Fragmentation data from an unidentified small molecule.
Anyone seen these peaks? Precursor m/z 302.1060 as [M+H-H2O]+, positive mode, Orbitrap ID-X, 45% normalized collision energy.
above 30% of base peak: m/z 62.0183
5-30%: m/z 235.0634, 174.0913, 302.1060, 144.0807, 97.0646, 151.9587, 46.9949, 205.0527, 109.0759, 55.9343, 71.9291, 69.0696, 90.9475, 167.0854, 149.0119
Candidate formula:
C16H18ClN3O2
Any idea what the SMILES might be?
O=C(CC1(n2cccc2)CCOCC1)Nc1ccc(Cl)cn1
